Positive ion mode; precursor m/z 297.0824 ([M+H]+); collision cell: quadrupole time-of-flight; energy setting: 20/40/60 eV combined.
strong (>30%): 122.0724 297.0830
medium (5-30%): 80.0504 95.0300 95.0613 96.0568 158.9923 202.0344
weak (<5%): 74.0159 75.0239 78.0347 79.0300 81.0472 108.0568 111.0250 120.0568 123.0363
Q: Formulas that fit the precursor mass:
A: C12H13FN4O2S (+2.7 ppm), C9H17ClF4N2S (+4.8 ppm), C15H15F2O2P (-8.9 ppm), C11H18Cl2F4 (+10.0 ppm); 50 CHNOPSFCl formulas within 10 ppm
Q: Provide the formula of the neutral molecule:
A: C12H13FN4O2S
Q: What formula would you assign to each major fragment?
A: 202.0344 C8H9FNO2S+; 158.9923 C6H4FO2S+; 95.0300 C6H4F+
Q: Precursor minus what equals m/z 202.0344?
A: C4H5N3
Q: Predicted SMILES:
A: N(CCNc1ncccn1)S(=O)(=O)c1ccccc1F
